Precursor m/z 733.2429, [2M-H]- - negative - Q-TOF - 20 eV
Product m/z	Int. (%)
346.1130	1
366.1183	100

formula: C16H16F3N5O2
